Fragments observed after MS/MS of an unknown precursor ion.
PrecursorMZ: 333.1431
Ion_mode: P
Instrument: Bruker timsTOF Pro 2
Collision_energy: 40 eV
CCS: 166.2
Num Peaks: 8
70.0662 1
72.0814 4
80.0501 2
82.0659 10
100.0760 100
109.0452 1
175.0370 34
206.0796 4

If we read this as [M+H]+, the neutral should be 333.1431 - 1.0073 = 332.1358 Da.
Formula: C15H19F3N2O3, +3.2 ppm, RDBE 6 (one of 62 candidates at 10 ppm).
So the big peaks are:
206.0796 C9H11F3NO+, loss of C6H9NO2
175.0370 C8H6F3O+, loss of C7H14N2O2
100.0760 C5H10NO+, loss of C10H10F3NO2
82.0659 C5H8N+, loss of C10H12F3NO3
72.0814 C4H10N+, loss of C11H10F3NO3
Taken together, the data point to CC1OCCNC1C(=O)N(C)Cc1cccc(OC(F)(F)F)c1 (C15H19F3N2O3).
